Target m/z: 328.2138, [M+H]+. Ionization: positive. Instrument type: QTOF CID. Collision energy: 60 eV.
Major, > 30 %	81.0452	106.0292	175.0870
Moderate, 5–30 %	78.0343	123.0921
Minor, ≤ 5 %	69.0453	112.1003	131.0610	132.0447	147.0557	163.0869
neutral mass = 327.2059
precursor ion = C18H26N5O+
formula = C18H25N5O
rdbe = 9
smiles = CC(C)n1ccnc1CN1CCCN(C(=O)c2ccncc2)CC1
